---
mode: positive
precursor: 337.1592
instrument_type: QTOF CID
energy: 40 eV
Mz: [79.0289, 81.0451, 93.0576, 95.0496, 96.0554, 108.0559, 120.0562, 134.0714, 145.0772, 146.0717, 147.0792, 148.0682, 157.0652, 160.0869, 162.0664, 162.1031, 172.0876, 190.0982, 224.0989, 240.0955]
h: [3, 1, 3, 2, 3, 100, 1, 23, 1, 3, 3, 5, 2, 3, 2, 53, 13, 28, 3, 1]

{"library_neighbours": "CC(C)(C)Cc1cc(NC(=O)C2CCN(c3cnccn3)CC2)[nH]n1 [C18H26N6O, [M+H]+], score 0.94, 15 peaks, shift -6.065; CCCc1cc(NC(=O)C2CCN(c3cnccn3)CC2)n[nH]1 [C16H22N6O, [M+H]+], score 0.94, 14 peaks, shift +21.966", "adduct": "[M+H]+", "formula": "C15H18F2N6O", "groups": "amide, piperidine, pyrazole", "smiles": "O=C(Nc1ccn(CC(F)F)n1)C1CCN(c2cnccn2)CC1"}
